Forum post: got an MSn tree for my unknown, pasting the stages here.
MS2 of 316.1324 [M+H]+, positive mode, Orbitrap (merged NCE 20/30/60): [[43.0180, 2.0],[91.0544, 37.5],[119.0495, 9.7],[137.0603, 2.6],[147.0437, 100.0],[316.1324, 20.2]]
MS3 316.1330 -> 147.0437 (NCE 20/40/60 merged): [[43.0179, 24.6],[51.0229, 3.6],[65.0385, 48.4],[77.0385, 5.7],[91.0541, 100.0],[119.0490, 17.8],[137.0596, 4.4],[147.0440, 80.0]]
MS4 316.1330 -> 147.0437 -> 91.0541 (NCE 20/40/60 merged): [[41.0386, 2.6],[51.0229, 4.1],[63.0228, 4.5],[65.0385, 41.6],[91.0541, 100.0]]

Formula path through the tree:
C21H18NO2+ -(C12H11N)-> C9H7O2+ -(C2O2)-> C7H7+
- State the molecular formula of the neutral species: C21H17NO2
- SMILES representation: CC(=O)c1ccc(C(=O)Nc2ccccc2-c2ccccc2)cc1
